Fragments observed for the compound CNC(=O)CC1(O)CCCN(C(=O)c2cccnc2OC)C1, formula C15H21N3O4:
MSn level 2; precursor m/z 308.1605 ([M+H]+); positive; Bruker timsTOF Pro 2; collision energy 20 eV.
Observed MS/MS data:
msms = [(136.040, 100, "C7H6NO2+"), (290.150, 77, "C15H20N3O3+"), (308.161, 34, "C15H22N3O4+"), (155.119, 31, "C8H15N2O+"), (138.092, 8, "C8H12NO+"), (259.108, 8, "C14H15N2O3+"), (96.081, 6, "C6H10N+"), (258.125, 5, "C14H16N3O2+"), (272.140, 5, "C15H18N3O2+"), (165.066, 4, "C8H9N2O2+"), (126.092, 3, "C7H12NO+"), (233.129, 3, "C13H17N2O2+"), (137.108, 3, "C8H13N2+")]
